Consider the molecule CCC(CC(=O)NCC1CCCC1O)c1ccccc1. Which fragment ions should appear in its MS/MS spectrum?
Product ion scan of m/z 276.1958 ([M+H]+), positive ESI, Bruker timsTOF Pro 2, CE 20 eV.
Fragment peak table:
# big peaks
98.0971 [C6H12N+] 119.0861 [C9H11+] 258.1856 [C17H24NO+]
# mid-size peaks
81.0704 [C6H9+] 91.0548 [C7H7+] 116.1075 [C6H14NO+] 161.0968 [C11H13O+] 276.1966 [C17H26NO2+]
# small peaks
178.1231 [C11H16NO+] 190.1234 [C12H16NO+]
